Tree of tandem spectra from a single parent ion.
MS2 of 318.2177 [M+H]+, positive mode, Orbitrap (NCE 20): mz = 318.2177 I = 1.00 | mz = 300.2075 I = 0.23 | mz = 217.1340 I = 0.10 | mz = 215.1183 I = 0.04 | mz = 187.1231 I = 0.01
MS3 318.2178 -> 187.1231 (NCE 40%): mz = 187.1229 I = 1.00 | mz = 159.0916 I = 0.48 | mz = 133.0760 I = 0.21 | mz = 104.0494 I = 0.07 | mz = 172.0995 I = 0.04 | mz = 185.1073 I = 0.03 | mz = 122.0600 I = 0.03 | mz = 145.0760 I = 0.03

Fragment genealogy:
C18H28N3O2+ -(C6H13NO2)-> C12H15N2+
Neutral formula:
C18H27N3O2
Give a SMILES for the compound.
CC(O)c1cccc(N2CCC(C(=O)N3CCCCC3)CC2)n1
